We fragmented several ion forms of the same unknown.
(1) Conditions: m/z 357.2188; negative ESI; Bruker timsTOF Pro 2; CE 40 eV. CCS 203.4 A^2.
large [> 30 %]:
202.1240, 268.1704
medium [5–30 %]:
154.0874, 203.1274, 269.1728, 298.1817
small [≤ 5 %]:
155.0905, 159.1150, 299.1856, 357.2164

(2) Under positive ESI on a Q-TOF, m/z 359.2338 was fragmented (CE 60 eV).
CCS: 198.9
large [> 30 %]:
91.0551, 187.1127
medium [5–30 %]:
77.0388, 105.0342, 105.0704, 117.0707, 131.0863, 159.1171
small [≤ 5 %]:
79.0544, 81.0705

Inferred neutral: 358.2261 from 357.2188 as [M-H]-, 358.2265 from 359.2338 as [M+H]+
FORMULA: C21H30N2O3
FRAGMENTS: from the [M-H]- precursor, 298.1817 C19H24NO2-, 268.1704 C18H22NO-, 202.1240 C13H16NO-, 154.0874 C8H12NO2-
SMILES: NC(=O)CC(NC(=O)c1ccc(C2CCCCC2)cc1)C1CCOCC1
